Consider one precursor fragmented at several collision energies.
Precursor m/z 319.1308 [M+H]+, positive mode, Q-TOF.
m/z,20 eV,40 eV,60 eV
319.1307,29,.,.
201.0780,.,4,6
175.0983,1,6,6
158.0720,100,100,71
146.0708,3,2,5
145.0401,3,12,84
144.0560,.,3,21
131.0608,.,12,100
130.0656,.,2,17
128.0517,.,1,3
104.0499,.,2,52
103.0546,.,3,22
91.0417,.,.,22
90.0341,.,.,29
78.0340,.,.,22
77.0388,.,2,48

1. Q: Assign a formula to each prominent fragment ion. 158.0720 C9H8N3+, 145.0401 C8H5N2O+, 144.0560 C8H6N3+, 91.0417 C6H5N+, 90.0341 C6H4N+, 78.0340 C5H4N+, 77.0388 C6H5+
2. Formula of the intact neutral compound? C17H14N6O
3. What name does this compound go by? N-{[6-(1H-pyrazol-1-yl)pyridin-3-yl]methyl}-1H-indazole-3-carboxamide
4. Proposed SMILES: c1cc(-n2cccn2)ncc1CNC(=O)c1n[nH]c2ccccc12
